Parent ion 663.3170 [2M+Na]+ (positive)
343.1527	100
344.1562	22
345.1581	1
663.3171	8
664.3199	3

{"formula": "C19H20N4O", "fragments": "343.1527 C19H20N4NaO+", "rdbe": "12", "instrument": "Bruker timsTOF Pro 2", "collision_energy": "20 eV", "ccs": "264.0"}
